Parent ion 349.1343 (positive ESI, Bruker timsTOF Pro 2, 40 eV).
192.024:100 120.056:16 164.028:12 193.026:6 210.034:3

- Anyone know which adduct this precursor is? [M+H]+
- Identify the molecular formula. C16H20N4O3S
- Which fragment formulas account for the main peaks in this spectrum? 192.024 C8H6N3OS+; 164.028 C7H6N3S+
- double_bond_equivalents: 9
- Connectivity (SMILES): CCOC(=O)C1CCCN(C(=O)c2csc(-c3cnn(C)c3)n2)C1
